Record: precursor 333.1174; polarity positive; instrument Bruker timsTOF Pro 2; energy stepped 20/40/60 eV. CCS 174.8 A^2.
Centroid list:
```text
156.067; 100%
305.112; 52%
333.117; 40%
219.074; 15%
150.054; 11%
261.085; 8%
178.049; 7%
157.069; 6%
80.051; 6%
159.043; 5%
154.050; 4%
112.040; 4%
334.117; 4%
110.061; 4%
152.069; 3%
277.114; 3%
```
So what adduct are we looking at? [M+H]+. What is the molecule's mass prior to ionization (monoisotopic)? 332.1096. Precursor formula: C13H16F3N4O3+. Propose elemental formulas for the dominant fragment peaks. 152.069 C6H9F3N+. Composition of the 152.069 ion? C6H9F3N+. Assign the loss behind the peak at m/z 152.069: C7H7N3O3. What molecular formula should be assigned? C13H15F3N4O3. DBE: 7. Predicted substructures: amide, alcohol, trifluoromethyl. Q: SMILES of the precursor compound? O=C(c1cn(C2COCC2O)nn1)N1CC=C(C(F)(F)F)CC1.
